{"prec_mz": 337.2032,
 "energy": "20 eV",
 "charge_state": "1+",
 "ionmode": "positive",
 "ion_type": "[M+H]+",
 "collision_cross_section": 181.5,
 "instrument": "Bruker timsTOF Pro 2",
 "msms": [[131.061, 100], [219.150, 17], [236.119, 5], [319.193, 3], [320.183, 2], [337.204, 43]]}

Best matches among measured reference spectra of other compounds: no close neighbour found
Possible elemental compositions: C20H24N4O (+2.7 ppm), C15H30FN2O3P (-5.6 ppm), C14H29ClN4O3 (+9.2 ppm); 25 CHNOPSFCl formulas within 10 ppm
Suggest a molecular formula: C20H24N4O
double_bond_equivalents: 11
Identify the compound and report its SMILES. Cc1ccc(NCc2cccc3cn[nH]c23)cc1NC(=O)C(C)(C)C
